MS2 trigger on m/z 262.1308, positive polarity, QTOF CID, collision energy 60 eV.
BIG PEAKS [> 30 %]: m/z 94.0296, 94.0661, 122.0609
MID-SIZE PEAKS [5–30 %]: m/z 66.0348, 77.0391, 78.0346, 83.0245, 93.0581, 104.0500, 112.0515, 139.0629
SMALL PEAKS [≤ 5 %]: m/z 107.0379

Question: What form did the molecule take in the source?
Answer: [M+H]+
Question: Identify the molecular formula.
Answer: C12H15N5O2
Question: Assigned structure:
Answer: n12c(n[nH]c1=O)CN(C(=O)c1cccn1CC)CC2
